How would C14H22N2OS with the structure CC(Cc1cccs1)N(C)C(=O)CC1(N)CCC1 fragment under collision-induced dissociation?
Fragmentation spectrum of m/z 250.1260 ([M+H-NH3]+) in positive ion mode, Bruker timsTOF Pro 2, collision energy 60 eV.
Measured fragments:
small peaks: [68.980; 81.070 [C6H9+]; 110.019 [C6H6S+]]
mid-size peaks: [79.054 [C6H7+]; 91.054]
big peaks: [97.011 [C5H5S+]]
CCS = 151.4
